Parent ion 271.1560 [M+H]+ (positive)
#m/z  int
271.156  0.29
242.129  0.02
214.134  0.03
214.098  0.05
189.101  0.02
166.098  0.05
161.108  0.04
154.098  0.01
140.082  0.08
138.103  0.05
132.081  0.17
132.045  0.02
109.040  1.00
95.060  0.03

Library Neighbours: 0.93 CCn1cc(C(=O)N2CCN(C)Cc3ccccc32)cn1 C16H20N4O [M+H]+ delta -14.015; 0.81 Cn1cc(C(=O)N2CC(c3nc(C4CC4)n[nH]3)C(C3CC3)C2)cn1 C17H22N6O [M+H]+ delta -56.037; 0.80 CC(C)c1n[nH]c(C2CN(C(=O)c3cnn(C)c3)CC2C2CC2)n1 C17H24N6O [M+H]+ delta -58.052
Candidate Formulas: C15H18N4O (+2.5 ppm), C13H23N2O2P (-3.7 ppm), C11H24ClFN2O2 (-8.6 ppm); 15 CHNOPSFCl formulas within 10 ppm
Formula: C15H18N4O
Fragments: 214.098 C12H12N3O+, 166.098 C8H12N3O+, 140.082 C6H10N3O+, 132.081 C9H10N+, 109.040 C5H5N2O+
Groups: amide; tertiary amine; benzene ring; pyrazole
Smiles: N1(C)CCN(C(=O)c2cnn(C)c2)c2ccccc2C1
Instrument: Bruker timsTOF Pro 2
Collision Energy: 20 eV
Ccs: 161.0
